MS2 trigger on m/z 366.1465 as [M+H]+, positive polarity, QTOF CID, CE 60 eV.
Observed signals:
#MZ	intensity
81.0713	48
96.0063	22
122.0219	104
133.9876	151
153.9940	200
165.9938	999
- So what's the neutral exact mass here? 365.1385
- Candidate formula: C15H22F3N3O2S
- Which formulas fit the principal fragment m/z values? 165.9938 C5H3F3NS+; 153.9940 C4H3F3NS+; 133.9876 C4H2F2NS+; 81.0713 C6H9+
- What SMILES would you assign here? CC(C)C1OCCCC1CNC(=O)NCc1nc(C(F)(F)F)cs1
